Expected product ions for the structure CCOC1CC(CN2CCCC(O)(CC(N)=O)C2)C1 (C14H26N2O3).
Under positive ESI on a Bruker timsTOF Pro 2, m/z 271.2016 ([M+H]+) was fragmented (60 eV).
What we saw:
strong (>30%): 96.0816
medium (5-30%): 77.0395 79.0546 80.0501 81.0579 94.0654 106.0652 108.0820 112.0764 120.0819 122.0975 124.0770 136.0776 136.1135
weak (<5%): 81.0703 82.0656 91.0550 110.0607 134.0976
Collision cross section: 161.2
